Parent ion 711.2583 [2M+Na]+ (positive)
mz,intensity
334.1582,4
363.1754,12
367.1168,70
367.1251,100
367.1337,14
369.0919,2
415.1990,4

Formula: C16H19F3N2O3
Precursor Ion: C32H38F6N4NaO6+
Instrument: Bruker timsTOF Pro 2
Collision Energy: 20 eV
Ccs: 254.5
